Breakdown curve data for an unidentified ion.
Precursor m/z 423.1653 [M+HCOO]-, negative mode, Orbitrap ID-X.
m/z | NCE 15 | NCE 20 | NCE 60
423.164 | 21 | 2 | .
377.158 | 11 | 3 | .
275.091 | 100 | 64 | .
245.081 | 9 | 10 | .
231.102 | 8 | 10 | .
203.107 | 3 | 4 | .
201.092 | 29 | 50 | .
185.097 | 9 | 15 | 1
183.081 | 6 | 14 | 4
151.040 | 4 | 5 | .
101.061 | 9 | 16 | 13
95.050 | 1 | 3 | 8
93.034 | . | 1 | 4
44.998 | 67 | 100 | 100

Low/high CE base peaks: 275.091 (C15H15O5-) / 44.998 (CHO2-).
- Major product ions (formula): 377.158 C20H25O7-; 275.091 C15H15O5-; 201.092 C13H13O2-; 185.097 C13H13O-; 101.061 C5H9O2-; 44.998 CHO2-
- Molecular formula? C20H26O7
- Any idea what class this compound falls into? Prenol lipids / Terpene lactones
- Canonical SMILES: C=C1C(=O)OC2C=C(CO)CCC=C(C=O)C(O)C(OC(=O)C(C)CC)C12
